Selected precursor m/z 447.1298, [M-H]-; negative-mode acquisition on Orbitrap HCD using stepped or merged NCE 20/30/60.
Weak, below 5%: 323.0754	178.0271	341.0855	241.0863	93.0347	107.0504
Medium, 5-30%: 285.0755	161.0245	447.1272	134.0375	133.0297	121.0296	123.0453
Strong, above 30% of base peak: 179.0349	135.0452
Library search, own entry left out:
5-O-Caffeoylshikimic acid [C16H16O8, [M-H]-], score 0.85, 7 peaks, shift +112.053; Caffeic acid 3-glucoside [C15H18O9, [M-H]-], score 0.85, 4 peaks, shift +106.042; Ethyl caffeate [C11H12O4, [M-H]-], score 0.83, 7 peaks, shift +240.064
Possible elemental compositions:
C22H24O10 (+0.3 ppm), C11H20F4N10O3S (-1.3 ppm), C12H30ClN8O2PS2 (+2.6 ppm); 143 CHNOPSFCl formulas within 5 ppm
Deduce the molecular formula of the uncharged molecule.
C22H24O10
Composition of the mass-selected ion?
C22H23O10-
Any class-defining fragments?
179.0349 = caffeate
IHD?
11
What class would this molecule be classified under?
Carbohydrates and carbohydrate conjugates
Origin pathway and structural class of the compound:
Shikimates and Phenylpropanoids; Phenylpropanoids (C6-C3); Cinnamic acids and derivatives
Detected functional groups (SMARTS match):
ester; phenol; alcohol; glycoside; benzene ring
Assigned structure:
O=C(C=Cc1ccc(O)c(O)c1)OCc1ccccc1OC1OC(CO)C(O)C(O)C1O
Name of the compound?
populoside
Usual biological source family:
Salicaceae
